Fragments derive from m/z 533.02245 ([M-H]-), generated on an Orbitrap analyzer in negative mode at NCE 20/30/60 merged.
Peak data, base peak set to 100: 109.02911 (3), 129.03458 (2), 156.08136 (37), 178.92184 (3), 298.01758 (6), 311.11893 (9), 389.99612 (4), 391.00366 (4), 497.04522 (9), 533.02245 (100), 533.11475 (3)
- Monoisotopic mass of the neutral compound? 534.0316
- Formula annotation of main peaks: 497.04522 C25H16Cl2FN2O4-, 391.00366 C21H9Cl2N2O2-, 156.08136 C11H10N-
- Predicted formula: C25H18Cl3FN2O4
- Calc. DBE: 16
- functional_groups: carboxylic acid; benzene ring; indole; aryl chloride
- Proposed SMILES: Cc1cn(C(=O)c2c(-c3c(Cl)cc(Cl)cc3Cl)noc2C(C)(C)F)c2cccc(C=CC(=O)O)c12
- Record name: Safusidenib
